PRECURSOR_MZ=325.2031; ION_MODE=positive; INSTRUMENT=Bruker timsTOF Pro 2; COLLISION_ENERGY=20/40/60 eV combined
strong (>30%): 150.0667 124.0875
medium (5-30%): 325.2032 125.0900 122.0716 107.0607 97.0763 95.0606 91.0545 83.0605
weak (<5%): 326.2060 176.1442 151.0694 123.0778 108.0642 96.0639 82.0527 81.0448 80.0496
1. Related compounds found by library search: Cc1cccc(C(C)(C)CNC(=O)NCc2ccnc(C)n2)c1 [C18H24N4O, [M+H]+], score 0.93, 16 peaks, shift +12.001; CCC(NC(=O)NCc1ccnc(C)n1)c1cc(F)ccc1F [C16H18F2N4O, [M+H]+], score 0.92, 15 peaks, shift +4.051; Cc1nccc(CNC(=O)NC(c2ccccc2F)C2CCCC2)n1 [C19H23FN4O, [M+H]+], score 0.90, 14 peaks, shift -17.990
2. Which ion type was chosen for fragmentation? [M+H]+
3. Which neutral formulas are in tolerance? C19H24N4O (+2.5 ppm), C9H22F2N10O (+3.7 ppm), C12H21FN10 (+7.3 ppm), C12H29N4O4P (+9.8 ppm); 24 CHNOPSFCl formulas within 10 ppm
4. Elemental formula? C19H24N4O
5. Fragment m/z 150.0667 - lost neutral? C12H17N
6. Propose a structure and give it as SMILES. Cc1nccc(CNC(=O)NC2CCC(c3ccccc3)CC2)n1
